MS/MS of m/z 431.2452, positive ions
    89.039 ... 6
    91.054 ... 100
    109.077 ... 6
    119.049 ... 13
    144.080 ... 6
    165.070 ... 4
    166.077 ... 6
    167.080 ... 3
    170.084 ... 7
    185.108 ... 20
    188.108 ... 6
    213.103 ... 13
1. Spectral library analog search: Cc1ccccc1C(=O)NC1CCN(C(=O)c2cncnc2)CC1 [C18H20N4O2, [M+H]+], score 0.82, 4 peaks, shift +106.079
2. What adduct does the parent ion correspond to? [M+H]+
3. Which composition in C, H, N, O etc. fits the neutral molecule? C26H30N4O2
4. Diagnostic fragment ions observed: 91.054 = benzyl/tropylium
5. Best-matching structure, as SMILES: Cc1cc(C)n(Cc2cccc(C(=O)N3CC4OCCN(Cc5ccccc5)C4C3)c2)n1
6. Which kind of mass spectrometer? Bruker timsTOF Pro 2
7. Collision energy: 60 eV
8. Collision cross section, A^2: 204.8
